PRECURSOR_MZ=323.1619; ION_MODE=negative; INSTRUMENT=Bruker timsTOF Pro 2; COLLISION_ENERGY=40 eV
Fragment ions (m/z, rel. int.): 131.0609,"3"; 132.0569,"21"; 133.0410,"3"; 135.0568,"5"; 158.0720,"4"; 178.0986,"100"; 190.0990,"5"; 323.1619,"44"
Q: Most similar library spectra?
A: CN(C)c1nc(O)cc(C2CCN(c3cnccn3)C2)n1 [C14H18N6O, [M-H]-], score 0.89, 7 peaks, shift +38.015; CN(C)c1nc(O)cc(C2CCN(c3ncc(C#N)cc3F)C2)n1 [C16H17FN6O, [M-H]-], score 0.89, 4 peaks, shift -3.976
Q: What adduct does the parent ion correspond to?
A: [M-H]-
Q: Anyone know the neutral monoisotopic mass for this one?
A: 324.1699
Q: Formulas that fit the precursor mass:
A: C22H22F2 (+0.7 ppm), C17H20N6O (-2.1 ppm), C19H23F3O (-2.8 ppm), C19H26F2S (-9.7 ppm); 33 CHNOPSFCl formulas within 10 ppm
Q: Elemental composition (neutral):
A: C17H20N6O
Q: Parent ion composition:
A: C17H19N6O-
Q: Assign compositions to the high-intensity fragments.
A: 190.0990 C10H12N3O-; 178.0986 C9H12N3O-; 158.0720 C9H8N3-; 135.0568 C7H7N2O-; 132.0569 C7H6N3-
Q: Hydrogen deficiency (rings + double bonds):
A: 11
Q: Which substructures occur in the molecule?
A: nitrile, pyridine, pyrrolidine, pyrimidine
Q: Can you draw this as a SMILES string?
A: N#Cc1ccc(N2CCC(c3cc(O)nc(N(C)C)n3)C2)nc1C
